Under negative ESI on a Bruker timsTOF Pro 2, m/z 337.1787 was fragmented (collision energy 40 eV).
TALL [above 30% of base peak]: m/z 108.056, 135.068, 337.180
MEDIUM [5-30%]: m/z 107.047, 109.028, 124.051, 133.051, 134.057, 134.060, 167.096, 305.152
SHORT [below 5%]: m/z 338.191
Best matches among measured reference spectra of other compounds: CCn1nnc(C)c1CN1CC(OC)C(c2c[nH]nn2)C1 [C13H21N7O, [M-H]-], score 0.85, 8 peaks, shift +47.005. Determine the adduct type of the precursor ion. [M-H]-. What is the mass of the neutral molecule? 338.1855. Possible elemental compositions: C18H22N6O (+1.4 ppm), C17H26F4O2 (-2.7 ppm), C10H26N8O3S (+3.3 ppm); 37 CHNOPSFCl formulas within 10 ppm. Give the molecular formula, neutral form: C18H22N6O. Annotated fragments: 305.152 C17H17N6-, 135.068 C6H7N4-, 133.051 C6H5N4-, 124.051 C5H6N3O-, 108.056 C5H6N3-. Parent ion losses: CH4O (methanol) to 305.152. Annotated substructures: methoxy; tertiary amine; benzene ring; pyrrolidine; pyrazole. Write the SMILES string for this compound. COC1CN(Cc2cn(C)nc2-c2ccccc2)CC1c1c[nH]nn1.
